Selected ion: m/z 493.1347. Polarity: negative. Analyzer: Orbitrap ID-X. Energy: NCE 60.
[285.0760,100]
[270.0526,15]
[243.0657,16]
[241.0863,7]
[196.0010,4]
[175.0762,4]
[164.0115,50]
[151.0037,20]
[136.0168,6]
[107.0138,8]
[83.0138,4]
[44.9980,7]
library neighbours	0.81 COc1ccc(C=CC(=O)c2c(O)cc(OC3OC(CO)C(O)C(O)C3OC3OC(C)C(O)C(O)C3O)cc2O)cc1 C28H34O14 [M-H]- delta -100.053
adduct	[M+HCOO]-
formula	C22H24O10
fragments	285.0760 C16H13O5-, 270.0526 C15H10O5-, 243.0657 C14H11O4-, 164.0115 C8H4O4-, 151.0037 C7H3O4-
class	Flavonoid glycosides
smiles	COc1ccc(C2CC(=O)c3c(O)cc(OC4OC(CO)C(O)C(O)C4O)cc3O2)cc1
name	Isosakuranin
reported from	Prunus verecunda, Prunus leveilleana, Prunus serrulata, Prunus cerasoides
